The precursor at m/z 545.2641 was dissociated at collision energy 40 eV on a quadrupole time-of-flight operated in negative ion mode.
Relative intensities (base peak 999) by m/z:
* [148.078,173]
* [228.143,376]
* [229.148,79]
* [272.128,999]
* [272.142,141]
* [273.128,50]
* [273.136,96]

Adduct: [2M-H]-
Formula: C16H19NO3
Precursor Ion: C32H37N2O6-
Fragments: 272.128 C16H18NO3-; 148.078 C9H10NO-
Smiles: O=C(CCc1ccc(C(=O)O)cc1)NCC1CC=CC1
Name: 4-(2-{[(cyclopent-3-en-1-yl)methyl]carbamoyl}ethyl)benzoic acid
